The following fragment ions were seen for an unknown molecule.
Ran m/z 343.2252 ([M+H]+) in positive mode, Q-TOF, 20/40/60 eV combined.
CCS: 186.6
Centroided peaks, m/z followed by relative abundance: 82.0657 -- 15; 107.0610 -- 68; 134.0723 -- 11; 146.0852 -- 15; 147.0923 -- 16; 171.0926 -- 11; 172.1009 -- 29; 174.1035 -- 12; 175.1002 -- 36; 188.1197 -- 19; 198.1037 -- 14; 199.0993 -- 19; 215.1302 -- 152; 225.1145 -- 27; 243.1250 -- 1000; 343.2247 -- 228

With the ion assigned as [M+H]+, the free molecule has mass 343.2252 - 1.0073 = 342.2179.
Searched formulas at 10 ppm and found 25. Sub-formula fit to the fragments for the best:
C18H26N6O +3.3 ppm, 100%
C10H30N8O3S +5.2 ppm, 85%
C17H30N2O5 +7.2 ppm, 89%
C15H32F2N2O2S +7.8 ppm, 83%
Since C18H26N6O explains more fragment intensity than any rival, it was chosen (+3.3 ppm, RDBE 9).
Assigned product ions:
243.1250 C13H15N4O+, loss of C5H12N2
215.1302 C12H15N4+, loss of C6H12N2O
175.1002 C9H11N4+, loss of C9H16N2O
107.0610 C6H7N2+, loss of C12H20N4O
In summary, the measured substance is Cc1cc(C)nc(-n2cc(C(=O)N3CCCNCC3)c(C(C)C)n2)n1, of composition C18H26N6O.
